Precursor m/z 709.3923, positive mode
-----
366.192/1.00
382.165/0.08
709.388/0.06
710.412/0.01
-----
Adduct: [2M+Na]+. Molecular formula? C18H25N5O2. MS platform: Bruker timsTOF Pro 2. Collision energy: 20 eV. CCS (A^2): 260.8.
